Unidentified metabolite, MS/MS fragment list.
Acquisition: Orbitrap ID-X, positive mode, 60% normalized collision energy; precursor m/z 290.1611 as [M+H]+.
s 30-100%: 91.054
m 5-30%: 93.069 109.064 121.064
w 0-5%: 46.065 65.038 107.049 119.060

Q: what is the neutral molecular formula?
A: C14H19N5O2
Q: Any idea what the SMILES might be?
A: c1cccc(OC)c1Cn1cc(CNC(=O)N(C)C)nn1
